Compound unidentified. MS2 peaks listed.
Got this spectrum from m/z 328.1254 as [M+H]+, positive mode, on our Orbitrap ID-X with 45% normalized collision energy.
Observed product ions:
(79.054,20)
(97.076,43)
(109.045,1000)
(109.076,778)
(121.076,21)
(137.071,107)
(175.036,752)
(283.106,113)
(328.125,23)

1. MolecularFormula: C15H16F3N3O2
2. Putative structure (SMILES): FC(F)(F)Oc1ccccc1CNC(=O)Cn1nc(C)cc1C
